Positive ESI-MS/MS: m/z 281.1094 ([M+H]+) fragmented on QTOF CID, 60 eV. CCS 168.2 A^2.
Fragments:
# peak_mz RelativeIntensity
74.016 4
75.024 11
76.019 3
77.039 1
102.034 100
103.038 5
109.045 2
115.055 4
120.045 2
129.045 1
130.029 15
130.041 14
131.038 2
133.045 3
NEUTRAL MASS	280.1012
PRECURSOR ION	C17H14FN2O+
FRAGMENTS	130.041 C9H6O+; 130.029 C8H4NO+
DIAGNOSTIC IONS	109.045 = fluorobenzyl
FORMULA	C17H13FN2O
RDBE	12
GROUPS	amide, nitrile, benzene ring, aryl fluoride
SMILES	N#Cc1ccc(C(=O)N2CCc3cccc(F)c3C2)cc1
